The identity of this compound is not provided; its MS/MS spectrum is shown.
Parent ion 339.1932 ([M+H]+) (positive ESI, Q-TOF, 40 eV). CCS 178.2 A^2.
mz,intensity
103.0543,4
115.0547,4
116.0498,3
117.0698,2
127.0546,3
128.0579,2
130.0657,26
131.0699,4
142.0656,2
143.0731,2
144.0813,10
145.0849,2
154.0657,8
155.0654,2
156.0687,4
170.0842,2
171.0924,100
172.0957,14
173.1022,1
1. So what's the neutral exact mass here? 338.1855
2. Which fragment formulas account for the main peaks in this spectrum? 171.0924 C11H11N2+, 156.0687 C10H8N2+, 154.0657 C11H8N+
3. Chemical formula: C18H22N6O
4. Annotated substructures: methoxy; tertiary amine; benzene ring; pyrrolidine; pyrazole
5. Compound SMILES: COC1CN(Cc2cn(C)nc2-c2ccccc2)CC1c1c[nH]nn1
